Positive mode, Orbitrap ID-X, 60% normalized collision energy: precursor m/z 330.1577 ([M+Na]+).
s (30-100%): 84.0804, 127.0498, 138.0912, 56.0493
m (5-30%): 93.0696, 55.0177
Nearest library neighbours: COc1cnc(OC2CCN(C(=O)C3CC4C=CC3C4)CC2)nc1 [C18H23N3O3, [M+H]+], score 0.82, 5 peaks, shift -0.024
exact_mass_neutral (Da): 307.1685
State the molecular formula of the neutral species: C19H21N3O
What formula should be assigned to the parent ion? C19H21N3NaO+
Determine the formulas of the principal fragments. 93.0696 C7H9+
Total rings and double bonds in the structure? 11
